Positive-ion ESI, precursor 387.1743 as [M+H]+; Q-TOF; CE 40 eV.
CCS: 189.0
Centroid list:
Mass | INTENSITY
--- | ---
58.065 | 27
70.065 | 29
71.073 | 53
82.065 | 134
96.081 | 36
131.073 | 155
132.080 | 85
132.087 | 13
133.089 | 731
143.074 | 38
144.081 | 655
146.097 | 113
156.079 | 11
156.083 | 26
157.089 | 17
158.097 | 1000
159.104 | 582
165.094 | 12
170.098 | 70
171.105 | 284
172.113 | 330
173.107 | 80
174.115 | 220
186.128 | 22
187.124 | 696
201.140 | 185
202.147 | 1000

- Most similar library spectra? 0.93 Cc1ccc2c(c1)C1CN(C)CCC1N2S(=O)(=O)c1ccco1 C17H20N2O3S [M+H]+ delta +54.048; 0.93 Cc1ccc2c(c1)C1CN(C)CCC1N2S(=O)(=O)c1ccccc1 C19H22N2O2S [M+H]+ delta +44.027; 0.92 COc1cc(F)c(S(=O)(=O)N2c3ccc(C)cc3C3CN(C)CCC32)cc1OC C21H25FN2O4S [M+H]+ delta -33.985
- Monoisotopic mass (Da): 386.1664
- Possible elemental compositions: C21H26N2O3S (+1.6 ppm), C19H31O4PS (-2.7 ppm), C15H27N6O2PS (+4.3 ppm), C14H20F6N6 (+4.3 ppm), C23H24F2O3 (-6.0 ppm); 99 CHNOPSFCl formulas within 10 ppm
- From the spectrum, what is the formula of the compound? C21H26N2O3S
- Which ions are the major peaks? 202.147 C13H18N2+, 158.097 C11H12N+, 133.089 C9H11N+
- Predicted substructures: methoxy; tertiary amine; aniline nitrogen; sulfonamide; benzene ring; piperidine
- Structure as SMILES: COc1ccc(C)cc1S(=O)(=O)N1c2ccc(C)cc2C2CN(C)CCC21
- What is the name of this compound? 5-(2-methoxy-5-methylbenzenesulfonyl)-2,8-dimethyl-1H,2H,3H,4H,4aH,5H,9bH-pyrido[4,3-b]indole
